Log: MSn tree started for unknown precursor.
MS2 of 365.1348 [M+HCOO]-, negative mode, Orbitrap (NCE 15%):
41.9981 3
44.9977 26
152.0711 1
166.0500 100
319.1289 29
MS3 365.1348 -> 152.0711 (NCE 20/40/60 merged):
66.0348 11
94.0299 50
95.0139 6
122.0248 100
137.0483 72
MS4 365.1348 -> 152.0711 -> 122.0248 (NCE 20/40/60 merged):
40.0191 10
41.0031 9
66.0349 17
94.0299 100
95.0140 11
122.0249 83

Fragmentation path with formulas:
C17H21N2O7- -(C9H11NO5)-> C8H10NO2- -(C2H6)-> C6H4NO2-
Which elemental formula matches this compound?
C16H20N2O5
Structure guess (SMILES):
C(C)(O)(CNC(=O)Nc1cccc(OC)c1OC)c1ccco1
